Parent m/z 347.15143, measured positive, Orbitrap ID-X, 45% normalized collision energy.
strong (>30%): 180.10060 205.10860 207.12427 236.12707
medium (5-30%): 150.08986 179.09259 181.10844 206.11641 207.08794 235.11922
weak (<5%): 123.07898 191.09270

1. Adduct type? [M+H]+
2. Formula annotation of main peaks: 235.11922 C11H15N4O2+; 207.12427 C10H15N4O+; 207.08794 C9H11N4O2+; 205.10860 C10H13N4O+; 181.10844 C8H13N4O+; 180.10060 C8H12N4O+; 179.09259 C8H11N4O+; 150.08986 C7H10N4+
3. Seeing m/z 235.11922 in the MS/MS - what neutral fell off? C6H5FO
4. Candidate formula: C17H19FN4O3
5. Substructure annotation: amide, aniline nitrogen, benzene ring, morpholine, pyrimidine, aryl fluoride
6. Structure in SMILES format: CC(Oc1ccc(F)cc1)C(=O)Nc1cc(N2CCOCC2)ncn1
